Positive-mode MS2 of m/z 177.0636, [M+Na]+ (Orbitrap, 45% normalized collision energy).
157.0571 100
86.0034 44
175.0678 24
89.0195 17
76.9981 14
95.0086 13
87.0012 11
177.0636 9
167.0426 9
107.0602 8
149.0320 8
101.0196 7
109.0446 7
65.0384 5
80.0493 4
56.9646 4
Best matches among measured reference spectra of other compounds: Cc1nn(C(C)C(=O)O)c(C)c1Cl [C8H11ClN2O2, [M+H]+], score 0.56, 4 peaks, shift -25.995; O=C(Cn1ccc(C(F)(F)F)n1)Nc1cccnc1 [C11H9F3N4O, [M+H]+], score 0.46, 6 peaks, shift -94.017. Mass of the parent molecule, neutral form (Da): 154.0742. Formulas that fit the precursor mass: C7H10N2O2 (+1.0 ppm). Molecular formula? C7H10N2O2. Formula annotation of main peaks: 149.0320 C5H6N2NaO2+, 107.0602 C6H7N2+, 80.0493 C5H6N+. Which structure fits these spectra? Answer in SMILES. CCc1cc(C(=O)O)nn1C. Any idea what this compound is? 5-ethyl-1-methyl-1H-pyrazole-3-carboxylic acid.
